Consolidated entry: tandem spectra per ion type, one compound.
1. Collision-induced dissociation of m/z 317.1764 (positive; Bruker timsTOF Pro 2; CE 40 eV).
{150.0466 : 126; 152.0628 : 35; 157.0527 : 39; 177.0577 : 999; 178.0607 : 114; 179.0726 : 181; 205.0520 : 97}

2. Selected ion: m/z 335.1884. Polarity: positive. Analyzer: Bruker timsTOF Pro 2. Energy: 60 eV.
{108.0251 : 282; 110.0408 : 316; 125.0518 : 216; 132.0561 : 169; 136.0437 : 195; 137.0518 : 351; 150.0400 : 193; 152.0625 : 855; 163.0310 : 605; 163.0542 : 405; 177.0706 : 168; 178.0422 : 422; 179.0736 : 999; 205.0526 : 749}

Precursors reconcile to 334.1797 from 317.1764 as [M+H-H2O]+, 334.1811 from 335.1884 as [M+H]+.
{"formula": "C17H23FN4O2", "fragments": "from the [M+H-H2O]+ precursor, 205.0520 C9H6FN4O+; 179.0726 C8H8FN4+; 177.0577 C8H6FN4+", "smiles": "O=C(CC(O)(CCC)CCC)Nc1ccc(-c2nc[nH]n2)cc1F"}
